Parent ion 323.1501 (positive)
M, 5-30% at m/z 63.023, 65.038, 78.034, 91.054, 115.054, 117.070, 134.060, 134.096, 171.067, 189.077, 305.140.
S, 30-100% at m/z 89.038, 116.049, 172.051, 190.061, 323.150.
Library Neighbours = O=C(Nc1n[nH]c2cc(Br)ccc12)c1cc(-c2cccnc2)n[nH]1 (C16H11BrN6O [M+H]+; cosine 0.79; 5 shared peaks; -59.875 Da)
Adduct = [M+H]+
Formula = C18H18N4O2
Smiles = O=C(NC(CO)Cc1ccccc1)c1cc(-c2ccccn2)n[nH]1
Instrument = Orbitrap ID-X, MSn scans merged into one pseudo-MS2
Collision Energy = merged NCE 20/30/40/60
